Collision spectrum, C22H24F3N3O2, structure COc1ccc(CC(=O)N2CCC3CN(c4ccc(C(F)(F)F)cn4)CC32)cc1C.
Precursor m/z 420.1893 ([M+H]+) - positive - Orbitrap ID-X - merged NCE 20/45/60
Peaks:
strong (>30%): 96.0805 [C6H10N+] 135.0802 [C9H11O+] 258.1211 [C12H15F3N3+] 420.1889 [C22H25F3N3O2+]
medium (5-30%): 241.0949 [C12H12F3N2+]
weak (<5%): 67.0541 [C5H7+] 79.0541 [C6H7+] 175.0480 [C7H6F3N2+]
